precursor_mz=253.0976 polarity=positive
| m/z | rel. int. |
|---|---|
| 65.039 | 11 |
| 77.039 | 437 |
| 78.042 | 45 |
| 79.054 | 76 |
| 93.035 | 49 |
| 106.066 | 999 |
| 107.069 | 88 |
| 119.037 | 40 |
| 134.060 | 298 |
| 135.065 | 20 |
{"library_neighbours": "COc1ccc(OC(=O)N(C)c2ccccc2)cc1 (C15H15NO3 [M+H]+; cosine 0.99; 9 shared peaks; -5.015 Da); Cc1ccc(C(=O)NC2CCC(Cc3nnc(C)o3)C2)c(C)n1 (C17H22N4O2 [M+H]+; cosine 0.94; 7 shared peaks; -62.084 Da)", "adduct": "[M+H]+", "neutral_mass": "252.0899", "formula": "C15H12N2O2", "fragments": "134.060 C8H8NO+, 119.037 C7H5NO+, 106.066 C7H8N+, 93.035 C6H5O+, 79.054 C6H7+, 77.039 C6H5+", "smiles": "CN(C(=O)Oc1ccc(C#N)cc1)c1ccccc1", "instrument": "Bruker timsTOF Pro 2", "collision_energy": "40 eV", "ccs": "160.8"}
